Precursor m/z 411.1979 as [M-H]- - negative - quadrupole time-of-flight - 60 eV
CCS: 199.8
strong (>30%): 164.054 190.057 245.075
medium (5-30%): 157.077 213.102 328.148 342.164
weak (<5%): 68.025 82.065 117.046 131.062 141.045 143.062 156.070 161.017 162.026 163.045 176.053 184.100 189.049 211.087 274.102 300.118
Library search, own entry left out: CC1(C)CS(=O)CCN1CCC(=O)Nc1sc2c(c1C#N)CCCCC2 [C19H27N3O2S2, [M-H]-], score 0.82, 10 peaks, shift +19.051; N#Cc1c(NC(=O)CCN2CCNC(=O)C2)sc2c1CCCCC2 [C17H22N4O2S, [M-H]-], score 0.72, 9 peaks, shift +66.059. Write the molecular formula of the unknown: C21H28N6OS. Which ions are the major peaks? 342.164 C19H24N3OS-, 328.148 C18H22N3OS-, 245.075 C13H13N2OS-, 190.057 C10H10N2S-, 164.054 C9H10NS-. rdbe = 11. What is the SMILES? N#Cc1c(NC(=O)CCN2CCCCC2Cn2ccnn2)sc2c1CCCCC2.
